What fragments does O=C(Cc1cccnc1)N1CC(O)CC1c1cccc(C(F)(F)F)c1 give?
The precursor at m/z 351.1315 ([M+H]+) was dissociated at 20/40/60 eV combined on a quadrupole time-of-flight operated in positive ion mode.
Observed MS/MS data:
80.0504 ... 0.02; 92.0502 ... 0.16; 93.0578 ... 0.17 [C6H7N+]; 120.0448 ... 0.34 [C7H6NO+]; 129.0703 ... 0.03 [C10H9+]; 147.0611 ... 0.02; 153.0516 ... 0.05 [C9H7F2+]; 167.0669 ... 0.03 [C10H9F2+]; 193.0704 ... 0.03; 194.0781 ... 0.07 [C11H10F2N+]; 195.0622 ... 0.03 [C11H9F2O+]; 210.0731 ... 0.12; 212.0887 ... 0.17 [C11H12F2NO+]; 303.1314 ... 0.05; 331.1258 ... 0.26 [C18H17F2N2O2+]; 351.1324 ... 1.00 [C18H18F3N2O2+]
CCS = 175.5
